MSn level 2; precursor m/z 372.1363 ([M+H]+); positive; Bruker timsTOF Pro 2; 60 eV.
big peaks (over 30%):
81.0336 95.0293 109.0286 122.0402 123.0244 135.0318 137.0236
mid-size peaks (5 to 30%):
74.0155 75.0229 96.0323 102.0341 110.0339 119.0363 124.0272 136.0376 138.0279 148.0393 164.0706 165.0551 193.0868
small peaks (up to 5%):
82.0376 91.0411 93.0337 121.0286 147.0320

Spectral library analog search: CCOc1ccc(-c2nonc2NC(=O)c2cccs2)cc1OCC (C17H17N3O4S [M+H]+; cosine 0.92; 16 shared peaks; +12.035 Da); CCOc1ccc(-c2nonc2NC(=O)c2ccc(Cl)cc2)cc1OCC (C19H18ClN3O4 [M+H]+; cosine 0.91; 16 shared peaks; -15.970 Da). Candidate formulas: C19H18FN3O4 (+2.4 ppm), C19H18F5NO (-4.9 ppm), C13H27FN3O2PS2 (+6.4 ppm), C8H19F5N7O2P (+8.7 ppm), C10H26N7O2PS2 (-9.9 ppm); 95 CHNOPSFCl formulas within 10 ppm. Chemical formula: C19H18FN3O4. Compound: N-[4-(3,4-diethoxyphenyl)-1,2,5-oxadiazol-3-yl]-2-fluorobenzamide. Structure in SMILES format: CCOc1ccc(-c2nonc2NC(=O)c2ccccc2F)cc1OCC.
